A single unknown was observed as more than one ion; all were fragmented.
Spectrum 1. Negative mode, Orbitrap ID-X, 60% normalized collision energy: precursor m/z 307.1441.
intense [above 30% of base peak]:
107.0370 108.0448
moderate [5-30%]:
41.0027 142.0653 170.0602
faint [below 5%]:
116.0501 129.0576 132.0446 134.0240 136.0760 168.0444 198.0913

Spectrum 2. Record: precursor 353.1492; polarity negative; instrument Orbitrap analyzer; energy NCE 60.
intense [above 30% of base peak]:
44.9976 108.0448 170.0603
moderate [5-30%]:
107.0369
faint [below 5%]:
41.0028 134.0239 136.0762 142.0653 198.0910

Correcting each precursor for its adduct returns 308.1514 from 307.1441 as [M-H]-, 308.1510 from 353.1492 as [M+HCOO]-.
- Identify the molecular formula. C19H20N2O2
- Assign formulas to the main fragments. from the [M-H]- precursor, 170.0602 C11H8NO-, 142.0653 C10H8N-, 108.0448 C6H6NO-, 107.0370 C6H5NO-, 41.0027 C2HO-
- Output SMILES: CCOc1ccccc1NC(=O)CCc1cccc2[nH]ccc12
- Compound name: N-(2-ETHOXYPHENYL)-3-(1H-INDOL-4-YL)PROPANAMIDE
